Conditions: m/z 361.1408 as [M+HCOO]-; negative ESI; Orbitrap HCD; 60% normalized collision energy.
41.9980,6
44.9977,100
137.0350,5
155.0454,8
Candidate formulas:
C17H20N2O4 (+0.9 ppm), C12H23F3N2O2S (-2.0 ppm), C18H16N6 (-3.3 ppm), C12H21ClN6O2 (+3.6 ppm), C11H21N6O3P (+4.2 ppm); 22 CHNOPSFCl formulas within 5 ppm
Proposed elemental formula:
C17H20N2O4
Molecular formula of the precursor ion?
C18H21N2O6-
Peak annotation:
155.0454 C6H7N2O3-; 137.0350 C6H5N2O2-; 41.9980 CNO-
The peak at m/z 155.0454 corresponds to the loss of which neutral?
C12H14O3
Are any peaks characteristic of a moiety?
41.9980 = cyanate
Key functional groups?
amide, imide, methoxy, benzene ring
Output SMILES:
COC1(CNC(=O)CN2C(=O)CCC2=O)Cc2ccccc2C1
